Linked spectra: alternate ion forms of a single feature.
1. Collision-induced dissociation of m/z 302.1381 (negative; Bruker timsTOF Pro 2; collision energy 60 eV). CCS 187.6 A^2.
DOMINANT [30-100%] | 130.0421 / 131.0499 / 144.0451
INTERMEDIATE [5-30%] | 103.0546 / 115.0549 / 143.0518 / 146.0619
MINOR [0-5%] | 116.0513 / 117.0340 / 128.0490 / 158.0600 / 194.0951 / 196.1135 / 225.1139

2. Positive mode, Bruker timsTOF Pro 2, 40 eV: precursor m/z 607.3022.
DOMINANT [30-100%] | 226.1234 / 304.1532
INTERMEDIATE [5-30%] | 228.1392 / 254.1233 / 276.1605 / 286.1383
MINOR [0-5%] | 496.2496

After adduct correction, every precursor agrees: 303.1454 from 302.1381 as [M-H]-; 303.1475 from 607.3022 as [2M+H]+.
Q: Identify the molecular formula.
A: C17H21NO4
Q: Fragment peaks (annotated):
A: from the [2M+H]+ precursor, 304.1532 C17H22NO4+, 276.1605 C16H22NO3+, 228.1392 C15H18NO+, 226.1234 C15H16NO+
Q: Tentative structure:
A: COCC1(C(=O)O)CCCN(C(=O)C2Cc3ccccc32)C1
